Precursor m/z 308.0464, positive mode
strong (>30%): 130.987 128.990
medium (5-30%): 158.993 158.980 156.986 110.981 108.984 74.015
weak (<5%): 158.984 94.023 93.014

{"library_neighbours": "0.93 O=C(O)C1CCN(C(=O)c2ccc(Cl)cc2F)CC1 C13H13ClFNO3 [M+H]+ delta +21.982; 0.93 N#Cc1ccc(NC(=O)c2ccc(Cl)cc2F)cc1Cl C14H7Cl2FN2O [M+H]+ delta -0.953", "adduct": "[M+H-NH3]+", "candidate_formulas": "C14H11F3N4S (+0.1 ppm), C13H13ClF4N2O (+1.3 ppm), C18H12O6 (+7.0 ppm), C10H16N2O8S (+9.1 ppm); 88 CHNOPSFCl formulas within 10 ppm", "formula": "C13H13ClF4N2O", "fragments": "156.986 C7H3ClFO+, 128.990 C6H3ClF+, 108.984 C6H2Cl+, 74.015 C6H2+", "rdbe": "6", "smiles": "NC1CCC(C(F)(F)F)N(C(=O)c2cccc(F)c2Cl)C1", "name": "1-(2-chloro-3-fluorobenzoyl)-6-(trifluoromethyl)piperidin-3-amine", "instrument": "Bruker timsTOF Pro 2", "collision_energy": "60 eV", "ccs": "152.5"}
